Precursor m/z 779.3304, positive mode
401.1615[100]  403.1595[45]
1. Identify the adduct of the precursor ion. [2M+Na]+
2. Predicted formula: C20H27ClN2O3
3. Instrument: Bruker timsTOF Pro 2
4. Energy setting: 40 eV
5. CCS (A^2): 275.5
